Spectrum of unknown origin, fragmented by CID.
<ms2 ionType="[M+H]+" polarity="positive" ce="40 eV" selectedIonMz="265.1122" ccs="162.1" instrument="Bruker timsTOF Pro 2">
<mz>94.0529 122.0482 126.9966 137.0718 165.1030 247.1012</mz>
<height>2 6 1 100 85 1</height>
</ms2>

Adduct [M+H]+ -> M = 265.1122 - 1.0073 = 264.1049 Da
Q: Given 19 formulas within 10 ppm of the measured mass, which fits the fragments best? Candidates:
C12H16N4OS +1.7 ppm, 100%
C9H17FN4O2S -2.7 ppm, 100%
C11H18ClFN2O2 +3.2 ppm, 100%
C10H18FN2O3P +3.8 ppm, 100%
C9H14F2N4O3 +5.8 ppm, 100%
No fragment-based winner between C12H16N4OS and C9H14F2N4O3; C12H16N4OS is assigned (+1.7 ppm, RDBE 7).
Observed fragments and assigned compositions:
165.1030 C9H13N2O+, loss of C3H4N2S
137.0718 C7H9N2O+, loss of C5H8N2S
122.0482 C6H6N2O+, loss of C6H11N2S
Substructure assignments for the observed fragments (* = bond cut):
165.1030 *C(=O)c1cc(C(C)C)nn1CC
137.0718 *C(=O)c1cc(C(C)C)nn1*
122.0482 *C(=O)c1cc(*)nn1CC
Compound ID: 1-ethyl-3-(propan-2-yl)-N-(1,3-thiazol-2-yl)-1H-pyrazole-5-carboxamide; molecular formula C12H16N4OS; SMILES c1cnc(NC(=O)c2cc(C(C)C)nn2CC)s1
